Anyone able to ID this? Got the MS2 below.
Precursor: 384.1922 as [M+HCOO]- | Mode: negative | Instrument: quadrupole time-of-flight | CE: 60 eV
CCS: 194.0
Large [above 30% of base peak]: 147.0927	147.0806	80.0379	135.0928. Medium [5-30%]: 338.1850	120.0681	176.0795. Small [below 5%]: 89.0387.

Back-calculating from [M+HCOO]-, 384.1922 - 44.9982 yields a neutral mass of 339.1940 Da.
27 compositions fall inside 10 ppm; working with C20H25N3O2 (-2.0 ppm; RDBE 10).
Annotated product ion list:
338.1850 C20H24N3O2-, loss of formic acid from the adduct (CH2O2)
147.0927 C9H11N2-, loss of C12H15NO4
147.0806 C10H11O-, loss of C11H15N3O3
135.0928 C8H11N2-, loss of C13H15NO4
80.0379 C4H4N2-, loss of C17H22NO4
Rough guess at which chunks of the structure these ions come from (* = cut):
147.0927 *CCC(CC*)Cc1ncc[nH]1
147.0806 *c1cccc2c1OCC2(C)C
80.0379 *Cc1ncc[nH]1
Verdict: CC1(C)COc2c(C(=O)N3CCC(Cc4ncc[nH]4)CC3)cccc21 (formula C20H25N3O2).
